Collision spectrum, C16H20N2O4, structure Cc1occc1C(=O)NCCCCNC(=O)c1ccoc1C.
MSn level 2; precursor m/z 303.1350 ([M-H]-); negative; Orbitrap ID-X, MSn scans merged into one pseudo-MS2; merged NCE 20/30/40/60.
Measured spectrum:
41.998 87 CNO-
63.024 3 C5H3-
65.998 3
81.034 46 C5H5O-
82.030 2 C4H4NO-
124.040 79 C6H6NO2-
178.087 5 C10H12NO2-
221.093 10 C11H13N2O3-
303.135 100 C16H19N2O4-
